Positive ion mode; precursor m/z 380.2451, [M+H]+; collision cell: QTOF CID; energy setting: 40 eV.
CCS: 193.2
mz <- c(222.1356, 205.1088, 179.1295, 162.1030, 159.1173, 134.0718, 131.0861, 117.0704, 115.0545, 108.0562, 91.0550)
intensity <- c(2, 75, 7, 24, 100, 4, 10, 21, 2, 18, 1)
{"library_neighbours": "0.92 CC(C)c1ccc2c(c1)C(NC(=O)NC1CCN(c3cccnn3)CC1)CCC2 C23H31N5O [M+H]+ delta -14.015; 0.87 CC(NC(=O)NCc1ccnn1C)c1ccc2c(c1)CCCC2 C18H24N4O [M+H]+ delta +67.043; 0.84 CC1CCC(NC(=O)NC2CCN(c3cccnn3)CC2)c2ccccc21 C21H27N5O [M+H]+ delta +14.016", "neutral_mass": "379.2372", "formula": "C22H29N5O", "fragments": "205.1088 C10H13N4O+, 162.1030 C9H12N3+, 159.1173 C12H15+, 117.0704 C9H9+, 108.0562 C5H6N3+", "groups": "urea, benzene ring, piperidine", "smiles": "CC(NC(=O)NC1CCN(c2cccnn2)CC1)c1ccc2c(c1)CCCC2"}
